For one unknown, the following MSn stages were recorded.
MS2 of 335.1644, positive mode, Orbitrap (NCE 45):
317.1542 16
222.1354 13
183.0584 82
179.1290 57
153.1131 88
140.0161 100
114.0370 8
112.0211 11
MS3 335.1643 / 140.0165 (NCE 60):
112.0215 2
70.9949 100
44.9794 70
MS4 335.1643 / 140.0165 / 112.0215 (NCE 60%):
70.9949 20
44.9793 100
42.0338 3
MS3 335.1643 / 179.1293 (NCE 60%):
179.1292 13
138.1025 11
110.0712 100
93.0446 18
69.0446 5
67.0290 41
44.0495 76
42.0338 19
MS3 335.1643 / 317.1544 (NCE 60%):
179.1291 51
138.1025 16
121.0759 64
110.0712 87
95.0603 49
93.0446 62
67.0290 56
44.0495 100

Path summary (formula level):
C15H23N6OS+, minus C9H17N5 gives C6H6NOS+, minus CO gives C5H6NS+
C15H23N6OS+, minus C6H8N2OS gives C9H15N4+
C15H23N6OS+, minus H2O gives C15H21N6S+
Adduct	[M+H]+
Formula	C15H22N6OS
Smiles	CCNc1cc(NCCNC(=O)c2sc(C)nc2C)nc(C)n1
